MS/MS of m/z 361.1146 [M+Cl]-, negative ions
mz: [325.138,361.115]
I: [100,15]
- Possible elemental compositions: C19H22N2OS (-0.3 ppm), C9H20F2N8OS (+1.0 ppm), C12H19FN8S (+4.5 ppm); 19 CHNOPSFCl formulas within 5 ppm
- What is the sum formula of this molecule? C19H22N2OS
- What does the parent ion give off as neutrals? ClH (hydrogen chloride) to 325.138
- SMILES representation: N(CC1(c2ccccc2)CCOCC1)C(=S)Nc1ccccc1
- What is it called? 1-phenyl-3-[(4-phenyloxan-4-yl)methyl]thiourea
- Instrument: Orbitrap ID-X
- Which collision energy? NCE 15
